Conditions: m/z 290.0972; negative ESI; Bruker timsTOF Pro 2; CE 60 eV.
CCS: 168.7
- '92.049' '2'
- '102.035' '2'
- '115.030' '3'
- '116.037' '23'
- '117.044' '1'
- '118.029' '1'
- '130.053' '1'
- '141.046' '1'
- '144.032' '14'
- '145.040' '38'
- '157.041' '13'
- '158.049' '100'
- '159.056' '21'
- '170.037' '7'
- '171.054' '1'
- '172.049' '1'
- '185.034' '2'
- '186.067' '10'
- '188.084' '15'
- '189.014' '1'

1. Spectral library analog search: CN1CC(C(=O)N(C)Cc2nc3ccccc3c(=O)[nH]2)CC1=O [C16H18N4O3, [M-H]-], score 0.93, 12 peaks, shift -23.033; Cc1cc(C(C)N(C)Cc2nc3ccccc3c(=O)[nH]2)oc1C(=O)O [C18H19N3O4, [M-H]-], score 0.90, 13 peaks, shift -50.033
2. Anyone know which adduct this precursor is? [M-H]-
3. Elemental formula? C14H17N3O2S
4. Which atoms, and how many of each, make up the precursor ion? C14H16N3O2S-
5. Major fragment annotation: 158.049 C9H6N2O-, 145.040 C8H5N2O-, 116.037 C7H4N2-
6. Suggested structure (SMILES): CSC(C)C(=O)N(C)Cc1nc2ccccc2c(=O)[nH]1
